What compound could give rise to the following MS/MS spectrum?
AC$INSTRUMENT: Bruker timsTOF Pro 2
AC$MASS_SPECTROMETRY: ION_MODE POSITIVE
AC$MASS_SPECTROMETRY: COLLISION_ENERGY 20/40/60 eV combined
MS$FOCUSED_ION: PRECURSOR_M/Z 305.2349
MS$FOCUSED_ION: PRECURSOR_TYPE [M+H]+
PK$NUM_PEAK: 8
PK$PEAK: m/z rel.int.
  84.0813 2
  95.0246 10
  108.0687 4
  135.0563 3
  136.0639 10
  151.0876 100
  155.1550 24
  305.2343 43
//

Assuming [M+H]+, subtracting the adduct gives 305.2349 - 1.0073 = 304.2276 Da for the neutral.
10 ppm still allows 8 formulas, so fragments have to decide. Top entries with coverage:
C14H29FN4O2 +0.6 ppm, 17%
C17H28N4O +4.3 ppm, 100%
C10H25FN10 +9.4 ppm, 20%
Fragment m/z 151.0876 (C8H11N2O+) is derivable from C17H28N4O only; C10H25FN10 lacks the atoms for it.
Fragments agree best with C17H28N4O, which has 6 rings plus double bonds and a +4.3 ppm error.
Interpreting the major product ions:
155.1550 C9H19N2+, loss of C8H10N2O
151.0876 C8H11N2O+, loss of C9H18N2
136.0639 C7H8N2O+, loss of C10H21N2
108.0687 C6H8N2+, loss of C11H21N2O
95.0246 C4H3N2O+, loss of C13H26N2
Identified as CC1CN(C(=O)c2c[nH]nc2C(C)(C)C)CCN(C2CC2)C1 (molecular formula C17H28N4O).
